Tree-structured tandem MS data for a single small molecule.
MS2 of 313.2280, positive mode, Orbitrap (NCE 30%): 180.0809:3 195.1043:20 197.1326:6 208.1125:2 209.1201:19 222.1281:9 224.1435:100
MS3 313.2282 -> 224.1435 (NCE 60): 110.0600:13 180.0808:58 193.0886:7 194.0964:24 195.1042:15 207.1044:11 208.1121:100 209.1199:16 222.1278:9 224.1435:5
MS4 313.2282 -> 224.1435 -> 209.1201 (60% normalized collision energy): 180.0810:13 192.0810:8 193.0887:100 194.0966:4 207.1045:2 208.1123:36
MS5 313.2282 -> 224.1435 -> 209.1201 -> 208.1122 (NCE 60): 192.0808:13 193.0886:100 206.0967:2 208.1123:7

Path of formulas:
C20H29N2O+ -(C4H11NO)-> C16H18N+ -(CH3)-> C15H15N+ -(H)-> C15H14N+
Adduct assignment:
[M+H]+
Neutral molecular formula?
C20H28N2O
Structure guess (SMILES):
CCc1cccc(CC)c1C(OCCN(C)C)c1ccncc1
